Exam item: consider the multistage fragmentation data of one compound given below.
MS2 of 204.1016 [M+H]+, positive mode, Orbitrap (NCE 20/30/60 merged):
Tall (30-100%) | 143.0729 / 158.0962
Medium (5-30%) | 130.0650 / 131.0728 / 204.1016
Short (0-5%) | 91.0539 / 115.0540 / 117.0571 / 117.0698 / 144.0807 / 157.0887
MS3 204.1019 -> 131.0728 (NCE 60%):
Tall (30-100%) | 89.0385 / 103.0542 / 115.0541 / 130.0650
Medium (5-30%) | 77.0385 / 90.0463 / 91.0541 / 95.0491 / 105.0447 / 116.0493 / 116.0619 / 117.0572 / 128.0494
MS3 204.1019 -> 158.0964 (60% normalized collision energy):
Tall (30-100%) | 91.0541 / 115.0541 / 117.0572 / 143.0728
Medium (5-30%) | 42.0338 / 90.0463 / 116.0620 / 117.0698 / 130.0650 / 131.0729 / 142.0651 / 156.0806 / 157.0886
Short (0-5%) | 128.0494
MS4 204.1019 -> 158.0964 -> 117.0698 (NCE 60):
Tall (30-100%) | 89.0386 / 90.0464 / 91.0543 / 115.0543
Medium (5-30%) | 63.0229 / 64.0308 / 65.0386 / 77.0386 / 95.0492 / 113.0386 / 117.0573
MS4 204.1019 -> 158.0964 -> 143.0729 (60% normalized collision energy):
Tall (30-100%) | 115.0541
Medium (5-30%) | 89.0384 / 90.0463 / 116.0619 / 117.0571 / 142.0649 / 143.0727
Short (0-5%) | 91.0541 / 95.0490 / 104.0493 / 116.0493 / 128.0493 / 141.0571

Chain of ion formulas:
C12H14NO2+ -(C3H5O2)-> C9H9N+
C12H14NO2+ -(CH2O2)-> C11H12N+ -(C2H3N)-> C9H9+
C12H14NO2+ -(CH2O2)-> C11H12N+ -(CH3)-> C10H9N+
Question: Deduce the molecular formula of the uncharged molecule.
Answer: C12H13NO2
Question: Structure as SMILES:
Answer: CC(C(=O)O)c1cn(C)c2ccccc12
